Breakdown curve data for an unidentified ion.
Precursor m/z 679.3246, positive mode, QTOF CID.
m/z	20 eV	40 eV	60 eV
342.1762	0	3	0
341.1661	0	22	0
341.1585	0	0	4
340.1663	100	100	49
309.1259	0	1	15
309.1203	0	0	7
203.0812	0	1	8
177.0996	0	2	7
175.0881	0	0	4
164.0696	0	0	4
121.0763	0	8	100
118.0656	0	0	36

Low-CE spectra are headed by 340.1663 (C19H22N3O3+); high-CE spectra are headed by 121.0763 (C7H9N2+).
{"adduct": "[2M+H]+", "fragments": "340.1663 C19H22N3O3+, 121.0763 C7H9N2+, 118.0656 C8H8N+", "formula": "C19H21N3O3", "smiles": "CCOc1cccc(NC(=O)C2CC(=O)N(C)C2c2cccnc2)c1"}
